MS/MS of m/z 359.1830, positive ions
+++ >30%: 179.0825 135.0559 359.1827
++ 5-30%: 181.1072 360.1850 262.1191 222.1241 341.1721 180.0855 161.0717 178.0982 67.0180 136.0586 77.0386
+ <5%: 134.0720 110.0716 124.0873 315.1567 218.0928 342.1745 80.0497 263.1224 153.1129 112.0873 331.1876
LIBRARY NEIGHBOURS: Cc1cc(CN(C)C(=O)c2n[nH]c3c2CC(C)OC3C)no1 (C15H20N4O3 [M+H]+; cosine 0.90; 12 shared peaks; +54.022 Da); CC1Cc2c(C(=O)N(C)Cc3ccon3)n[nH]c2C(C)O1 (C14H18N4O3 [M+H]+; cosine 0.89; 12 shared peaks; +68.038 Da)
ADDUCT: [M+H]+
CANDIDATE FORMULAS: C15H31ClO7 (-0.3 ppm), C17H22N6O3 (+1.1 ppm), C13H30N2O7S (-4.6 ppm), C21H26O5 (-6.4 ppm), C16H29ClF2O4 (+9.7 ppm); 65 CHNOPSFCl formulas within 10 ppm
FORMULA: C17H22N6O3
FRAGMENTS: 181.1072 C8H13N4O+, 179.0825 C9H11N2O2+, 135.0559 C7H7N2O+
SMILES: CC1Cc2c(C(=O)N3CCN(c4cnn(C)c4)C(=O)C3)n[nH]c2C(C)O1
INSTRUMENT: Bruker timsTOF Pro 2
COLLISION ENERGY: stepped 20/40/60 eV
CCS: 191.0
